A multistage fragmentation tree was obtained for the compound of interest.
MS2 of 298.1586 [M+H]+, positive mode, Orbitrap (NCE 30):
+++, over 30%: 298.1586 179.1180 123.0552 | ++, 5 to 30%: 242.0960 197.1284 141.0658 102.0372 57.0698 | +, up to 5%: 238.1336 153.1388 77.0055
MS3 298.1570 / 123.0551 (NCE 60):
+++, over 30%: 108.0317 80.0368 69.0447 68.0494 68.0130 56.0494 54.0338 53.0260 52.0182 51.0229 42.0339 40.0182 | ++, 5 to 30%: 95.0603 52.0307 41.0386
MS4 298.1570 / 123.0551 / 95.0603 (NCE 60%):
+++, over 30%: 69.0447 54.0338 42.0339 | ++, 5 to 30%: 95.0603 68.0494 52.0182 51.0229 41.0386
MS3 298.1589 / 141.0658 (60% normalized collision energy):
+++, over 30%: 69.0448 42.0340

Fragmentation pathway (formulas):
C14H24N3O2S+, minus C8H17NOS gives C6H7N2O+, minus CO gives C5H7N2+
1. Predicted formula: C14H23N3O2S
2. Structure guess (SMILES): CCc1c(C(=O)N2CC[S+]([O-])CC2)cnn1CC(C)C
